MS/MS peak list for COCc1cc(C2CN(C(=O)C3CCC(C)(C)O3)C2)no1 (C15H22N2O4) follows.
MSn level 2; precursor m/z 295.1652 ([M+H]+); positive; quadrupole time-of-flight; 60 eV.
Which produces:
# big peaks (over 30%)
79.055 [C6H7+],81.070 [C6H9+]
# mid-size peaks (5 to 30%)
77.039,80.050 [C5H6N+],140.072 [C7H10NO2+]
# small peaks (up to 5%)
82.029 [C4H4NO+],82.067 [C5H8N+],108.045 [C6H6NO+]
